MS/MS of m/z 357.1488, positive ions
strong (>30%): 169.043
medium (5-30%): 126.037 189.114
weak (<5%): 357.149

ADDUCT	[M+H]+
CANDIDATE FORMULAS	C17H20N6OS (-1.1 ppm), C9H22ClFN10S (-1.9 ppm), C10H22F5N4O2P (+4.1 ppm), C14H26FO7P (+4.2 ppm); 39 CHNOPSFCl formulas within 5 ppm
FORMULA	C17H20N6OS
SMILES	Cc1csc(C(C)NC(=O)N2CCN(c3ccc(C#N)cn3)CC2)n1
INSTRUMENT	Orbitrap ID-X
COLLISION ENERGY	15% (normalized)
